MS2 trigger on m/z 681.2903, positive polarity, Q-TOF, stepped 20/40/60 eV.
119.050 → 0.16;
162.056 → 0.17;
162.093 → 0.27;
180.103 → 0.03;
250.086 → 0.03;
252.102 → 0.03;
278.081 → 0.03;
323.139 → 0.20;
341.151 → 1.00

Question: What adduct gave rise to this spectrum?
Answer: [2M+H]+
Question: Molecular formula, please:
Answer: C19H20N2O4
Question: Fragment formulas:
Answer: 341.151 C19H21N2O4+, 323.139 C19H19N2O3+, 162.093 C10H12NO+, 162.056 C9H8NO2+, 119.050 C8H7O+
Question: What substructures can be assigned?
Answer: ester, amide, benzene ring, pyridine
Question: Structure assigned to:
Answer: [3-(dimethylcarbamoyl)phenyl]methyl 2-oxo-1H,2H,5H,6H,7H-cyclopenta[b]pyridine-3-carboxylate
Question: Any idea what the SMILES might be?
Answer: c12cc(C(=O)OCc3cccc(C(=O)N(C)C)c3)c(=O)[nH]c1CCC2
